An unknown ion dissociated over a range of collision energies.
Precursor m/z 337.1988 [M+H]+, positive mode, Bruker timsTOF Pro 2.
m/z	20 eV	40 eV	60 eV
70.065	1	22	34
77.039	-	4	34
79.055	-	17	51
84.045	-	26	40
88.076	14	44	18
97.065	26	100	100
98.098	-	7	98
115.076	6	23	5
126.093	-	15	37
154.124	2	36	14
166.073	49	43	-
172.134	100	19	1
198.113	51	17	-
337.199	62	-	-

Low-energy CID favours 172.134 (C9H18NO2+), whereas high-energy CID favours 97.065 (C6H9O+).
Elemental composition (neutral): C15H24N6O3
Inferred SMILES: CC1CN(C(=O)NCc2nnnn2C2CC2)CC2(CCCOC2)O1
Name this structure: N-[(1-cyclopropyl-1H-1,2,3,4-tetrazol-5-yl)methyl]-2-methyl-1,8-dioxa-4-azaspiro[5.5]undecane-4-carboxamide
